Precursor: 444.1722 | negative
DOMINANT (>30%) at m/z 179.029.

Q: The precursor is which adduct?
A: [M+HCOO]-
Q: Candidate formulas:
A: C20H25N5O2S (+2.8 ppm), C19H29NO6S (+6.1 ppm), C17H26F5N3S (-6.9 ppm), C14H30ClN5O4S (+8.3 ppm); 94 CHNOPSFCl formulas within 10 ppm
Q: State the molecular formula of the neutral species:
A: C20H25N5O2S
Q: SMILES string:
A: Cc1cc(C2CCCN(C(=O)CCn3cnc4sc(C)c(C)c4c3=O)C2)n[nH]1
Q: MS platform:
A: Bruker timsTOF Pro 2
Q: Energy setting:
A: 20 eV
Q: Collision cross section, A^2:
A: 211.7
